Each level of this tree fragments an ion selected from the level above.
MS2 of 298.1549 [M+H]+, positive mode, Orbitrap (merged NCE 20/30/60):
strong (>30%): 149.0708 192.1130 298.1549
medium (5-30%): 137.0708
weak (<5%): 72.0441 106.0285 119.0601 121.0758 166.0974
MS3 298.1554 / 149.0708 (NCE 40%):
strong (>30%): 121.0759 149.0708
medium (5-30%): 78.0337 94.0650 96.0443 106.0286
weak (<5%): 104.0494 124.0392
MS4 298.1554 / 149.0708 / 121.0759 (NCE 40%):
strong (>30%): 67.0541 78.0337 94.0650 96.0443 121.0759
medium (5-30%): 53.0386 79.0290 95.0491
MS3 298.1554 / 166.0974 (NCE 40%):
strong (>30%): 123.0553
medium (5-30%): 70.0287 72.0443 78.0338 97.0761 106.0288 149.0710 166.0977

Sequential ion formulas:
C17H20N3O2+, minus C9H11NO gives C8H9N2O+, minus CO gives C7H9N2+
C17H20N3O2+, minus C9H8O gives C8H12N3O+
Top-ranked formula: C17H19N3O2. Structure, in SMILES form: CN(C)C(=O)c1ccc(N2CCOc3ccccc3C2)nc1.
